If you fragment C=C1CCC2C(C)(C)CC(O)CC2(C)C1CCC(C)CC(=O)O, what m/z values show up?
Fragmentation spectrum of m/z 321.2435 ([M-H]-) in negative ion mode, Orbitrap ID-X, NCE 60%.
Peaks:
strong (>30%): 83.0499 137.0968 259.2052 321.2417
medium (5-30%): 59.0135
